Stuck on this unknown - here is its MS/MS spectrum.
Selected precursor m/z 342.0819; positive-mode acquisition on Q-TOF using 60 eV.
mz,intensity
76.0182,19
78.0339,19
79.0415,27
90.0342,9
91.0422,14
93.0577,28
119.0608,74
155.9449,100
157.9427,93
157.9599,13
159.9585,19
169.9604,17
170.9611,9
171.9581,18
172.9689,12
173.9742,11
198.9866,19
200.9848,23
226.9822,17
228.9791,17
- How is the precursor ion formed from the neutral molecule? [M+H]+
- Determine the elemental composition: C14H20BrN3O2
- Top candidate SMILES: CC1CN(C(=O)c2cc(Br)cnc2N(C)C)CCCO1
